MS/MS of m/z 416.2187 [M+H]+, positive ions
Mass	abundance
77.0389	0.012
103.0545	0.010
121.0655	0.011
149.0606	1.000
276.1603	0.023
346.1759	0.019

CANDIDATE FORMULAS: C23H25N7O (-1.5 ppm), C22H29N3O5 (+1.7 ppm), C13H34N7O4PS (-3.9 ppm), C19H39ClFNOS2 (-7.6 ppm); 86 CHNOPSFCl formulas within 10 ppm
FORMULA: C22H29N3O5
FRAGMENTS: 149.0606 C9H9O2+
GROUPS: tertiary amine, benzene ring, piperidine
SMILES: CCOC1(c2nc(C3CCCO3)no2)CCN(Cc2cccc3c2OCCO3)CC1
INSTRUMENT: Bruker timsTOF Pro 2
COLLISION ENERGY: 40 eV
CCS: 206.0
